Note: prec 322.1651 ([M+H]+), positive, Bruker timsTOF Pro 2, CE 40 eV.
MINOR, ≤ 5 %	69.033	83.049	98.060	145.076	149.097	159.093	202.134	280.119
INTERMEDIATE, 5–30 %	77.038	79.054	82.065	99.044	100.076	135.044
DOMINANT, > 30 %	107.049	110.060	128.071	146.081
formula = C17H23NO5
smiles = c1(CC(=O)N2CCC(O)(C(=O)O)CC2)ccccc1OC(C)C
